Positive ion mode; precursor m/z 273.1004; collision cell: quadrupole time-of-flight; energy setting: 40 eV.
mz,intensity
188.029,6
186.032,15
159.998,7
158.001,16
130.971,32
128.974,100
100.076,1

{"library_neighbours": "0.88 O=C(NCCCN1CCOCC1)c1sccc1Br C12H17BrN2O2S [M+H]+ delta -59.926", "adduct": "[M+H]+", "neutral_mass": "272.0928", "candidate_formulas": "C12H17ClN2O3 (+1.3 ppm), C11H17N2O4P (+1.9 ppm), C13H12F4N2 (-2.0 ppm), C11H14F2N4S (+8.8 ppm); 29 CHNOPSFCl formulas within 10 ppm", "formula": "C12H17ClN2O3", "precursor_ion": "C12H18ClN2O3+", "fragments": "186.032 C8H9ClNO2+; 158.001 C6H5ClNO2+; 128.974 C5H2ClO2+", "groups": "amide, tertiary amine, morpholine, furan, aryl chloride", "smiles": "O=C(NCCCN1CCOCC1)c1ccc(Cl)o1"}
